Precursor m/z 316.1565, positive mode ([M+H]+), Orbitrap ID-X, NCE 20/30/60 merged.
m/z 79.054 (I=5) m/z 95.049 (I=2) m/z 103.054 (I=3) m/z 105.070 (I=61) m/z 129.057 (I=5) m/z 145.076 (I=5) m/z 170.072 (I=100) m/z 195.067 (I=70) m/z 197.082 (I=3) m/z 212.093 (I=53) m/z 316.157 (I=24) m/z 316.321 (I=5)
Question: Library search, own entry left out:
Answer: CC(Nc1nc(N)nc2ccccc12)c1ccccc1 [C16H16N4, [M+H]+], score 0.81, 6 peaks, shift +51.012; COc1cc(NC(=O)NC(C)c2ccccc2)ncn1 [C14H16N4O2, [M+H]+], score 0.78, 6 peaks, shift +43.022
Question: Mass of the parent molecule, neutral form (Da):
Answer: 315.1484
Question: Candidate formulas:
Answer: C16H26FNS2 (+0.5 ppm), C19H17N5 (+2.6 ppm), C11H18F5N5 (+3.1 ppm); 18 CHNOPSFCl formulas within 5 ppm
Question: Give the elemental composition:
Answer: C19H17N5
Question: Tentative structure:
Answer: CC(N=C(NC#N)Nc1cccc2ncccc12)c1ccccc1
